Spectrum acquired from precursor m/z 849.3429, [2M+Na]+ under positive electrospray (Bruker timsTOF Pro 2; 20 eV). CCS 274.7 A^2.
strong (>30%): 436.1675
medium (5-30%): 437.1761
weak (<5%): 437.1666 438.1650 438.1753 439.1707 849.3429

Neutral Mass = 413.1773
Formula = C22H27N3O3S
